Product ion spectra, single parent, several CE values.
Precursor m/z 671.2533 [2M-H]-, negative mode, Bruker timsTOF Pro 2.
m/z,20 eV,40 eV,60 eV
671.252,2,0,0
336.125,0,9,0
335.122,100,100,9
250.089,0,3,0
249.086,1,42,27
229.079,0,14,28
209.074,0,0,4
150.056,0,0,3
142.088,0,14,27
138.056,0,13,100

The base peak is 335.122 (C14H18F3N2O4-) when the collision energy is low and 138.056 (C7H8NO2-) when it is high.
List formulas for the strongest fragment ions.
335.122 C14H18F3N2O4-; 249.086 C10H12F3N2O2-; 229.079 C10H11F2N2O2-; 142.088 C7H12NO2-; 138.056 C7H8NO2-
Neutral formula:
C14H19F3N2O4
Elucidated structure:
CC(CN(C(=O)C1CC(=O)N(CC(F)(F)F)C1)C1CC1)C(=O)O
